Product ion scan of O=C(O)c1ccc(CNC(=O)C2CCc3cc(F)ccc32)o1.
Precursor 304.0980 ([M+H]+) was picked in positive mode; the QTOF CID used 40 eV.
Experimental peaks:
mass;Relative intensity;ion
69.0343;6;C4H5O+
79.0183;38;C5H3O+
81.0339;7;C5H5O+
97.0292;34;
109.0290;14;
115.0550;4;
125.0242;100;
133.0460;4;C9H6F+
135.0611;73;C9H8F+
147.0615;14;C10H8F+
164.0883;2;C10H11FN+
CCS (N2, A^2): 168.3
